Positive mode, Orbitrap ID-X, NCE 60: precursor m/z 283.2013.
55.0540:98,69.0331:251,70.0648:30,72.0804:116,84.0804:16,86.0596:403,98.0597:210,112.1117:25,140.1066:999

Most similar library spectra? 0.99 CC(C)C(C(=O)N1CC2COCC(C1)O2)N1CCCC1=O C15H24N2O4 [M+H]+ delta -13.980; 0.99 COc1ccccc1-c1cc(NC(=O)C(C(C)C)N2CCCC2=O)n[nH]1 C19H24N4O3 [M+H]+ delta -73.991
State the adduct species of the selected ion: [M+H]+
Suggest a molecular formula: C15H26N2O3
Notes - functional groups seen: amide; lactam; alcohol
What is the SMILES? CC(C)C(C(=O)NC1CCC(O)CC1)N1CCCC1=O
